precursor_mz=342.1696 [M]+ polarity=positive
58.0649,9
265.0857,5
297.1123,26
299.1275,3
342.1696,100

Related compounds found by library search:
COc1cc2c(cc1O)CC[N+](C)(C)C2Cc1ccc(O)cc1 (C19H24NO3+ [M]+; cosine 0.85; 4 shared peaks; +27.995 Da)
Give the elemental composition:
C20H24NO4+
Identify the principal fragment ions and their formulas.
299.1275 C18H19O4+, 297.1123 C18H17O4+, 265.0857 C17H13O3+, 58.0649 C3H8N+
Q: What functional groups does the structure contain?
phenol, methoxy, quaternary ammonium, benzene ring
Canonical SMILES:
COc1ccc2c(c1O)-c1c(O)c(OC)cc3c1C(C2)[N+](C)(C)CC3
Name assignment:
Magnoflorine
Reported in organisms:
Thalictrum minus, Phellodendron amurense and others
Which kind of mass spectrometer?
Orbitrap ID-X
CE:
NCE 20
